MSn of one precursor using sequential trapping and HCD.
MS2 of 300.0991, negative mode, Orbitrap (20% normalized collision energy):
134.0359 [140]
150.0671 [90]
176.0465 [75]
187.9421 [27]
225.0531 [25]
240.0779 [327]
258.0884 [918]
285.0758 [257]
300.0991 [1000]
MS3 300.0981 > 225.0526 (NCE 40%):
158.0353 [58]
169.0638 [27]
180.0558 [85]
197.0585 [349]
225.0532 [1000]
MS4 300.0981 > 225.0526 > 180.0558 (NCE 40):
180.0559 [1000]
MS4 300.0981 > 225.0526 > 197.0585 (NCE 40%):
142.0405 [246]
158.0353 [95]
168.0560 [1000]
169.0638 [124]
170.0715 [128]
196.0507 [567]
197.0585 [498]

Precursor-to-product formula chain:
C15H14N3O4- -(C3H7O2)-> C12H7N3O2- -(CHO2)-> C11H6N3-
C15H14N3O4- -(C3H7O2)-> C12H7N3O2- -(CO)-> C11H7N3O-
{"adduct": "[M-H]-", "formula": "C15H15N3O4", "smiles": "COc1ccc(Oc2ncccc2NC(C)=O)c(C(N)=O)c1"}
